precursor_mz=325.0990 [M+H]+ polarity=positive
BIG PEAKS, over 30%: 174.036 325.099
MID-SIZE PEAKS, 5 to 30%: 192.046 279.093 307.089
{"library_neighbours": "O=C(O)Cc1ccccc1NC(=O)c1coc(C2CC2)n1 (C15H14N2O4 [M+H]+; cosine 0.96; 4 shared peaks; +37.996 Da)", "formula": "C18H13FN2O3", "smiles": "O=C(O)Cc1cccc(NC(=O)c2cc(F)cc3cccnc23)c1", "instrument": "Bruker timsTOF Pro 2", "collision_energy": "20 eV", "ccs": "176.9"}
